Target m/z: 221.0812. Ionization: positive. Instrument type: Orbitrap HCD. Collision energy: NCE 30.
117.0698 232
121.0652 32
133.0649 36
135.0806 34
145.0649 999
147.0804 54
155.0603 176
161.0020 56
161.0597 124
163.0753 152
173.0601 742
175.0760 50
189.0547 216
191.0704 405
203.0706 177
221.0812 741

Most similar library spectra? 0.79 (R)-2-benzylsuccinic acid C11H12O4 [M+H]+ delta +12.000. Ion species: [M+H-H2O]+. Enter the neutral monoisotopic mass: 238.0841. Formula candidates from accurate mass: C8H10F4N4 (+1.4 ppm), C12H14O5 (+1.5 ppm), C9H15FO6 (-3.3 ppm); 6 CHNOPSFCl formulas within 5 ppm. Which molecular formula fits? C12H14O5. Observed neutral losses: H2O (water) to 203.0706; CH2O (formaldehyde) to 191.0704; CH4O (methanol) to 189.0547. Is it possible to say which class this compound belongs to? Benzenoids > Tetralins. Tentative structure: COc1cc2c(c(O)c1CO)C(=O)CCC2O.
